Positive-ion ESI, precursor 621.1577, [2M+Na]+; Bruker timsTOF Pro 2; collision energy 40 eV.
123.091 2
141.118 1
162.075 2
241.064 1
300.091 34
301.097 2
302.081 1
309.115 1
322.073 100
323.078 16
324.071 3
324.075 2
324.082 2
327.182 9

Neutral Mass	299.0841
Formula	C14H13N5OS
Fragments	322.073 C14H13N5NaOS+
Smiles	O=C(CCc1ccsc1)Nc1nnc(-c2ccccn2)[nH]1
